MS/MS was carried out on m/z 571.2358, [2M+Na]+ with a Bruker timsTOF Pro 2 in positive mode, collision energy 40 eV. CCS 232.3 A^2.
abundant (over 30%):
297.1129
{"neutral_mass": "274.1230", "formula": "C14H15FN4O"}
